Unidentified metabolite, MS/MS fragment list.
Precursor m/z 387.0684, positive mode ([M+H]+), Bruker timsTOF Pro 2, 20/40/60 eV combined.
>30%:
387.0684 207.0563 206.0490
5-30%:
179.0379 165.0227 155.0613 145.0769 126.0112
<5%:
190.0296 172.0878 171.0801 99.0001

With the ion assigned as [M+H]+, the free molecule has mass 387.0684 - 1.0073 = 386.0611.
Formula: C18H15ClN4O2S, +1.8 ppm, RDBE 13 (one of 215 candidates at 10 ppm).
Assigned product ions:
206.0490 C10H9ClN3+, loss of C8H7NO2S
172.0878 C10H10N3+, loss of C8H6ClNO2S
155.0613 C10H7N2+, loss of C8H9ClN2O2S
Q: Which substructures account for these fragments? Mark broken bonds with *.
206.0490 *Nc1cc(C)nn1-c1ccc(Cl)cc1
172.0878 *Nc1cc(C)nn1-c1ccc(*)cc1
155.0613 *c1ccc(-n2nc(C)cc2*)cc1
The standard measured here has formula C18H15ClN4O2S and structure c1cc(-n2nc(C)cc2NS(=O)(=O)c2cccc(CC#N)c2)ccc1Cl.
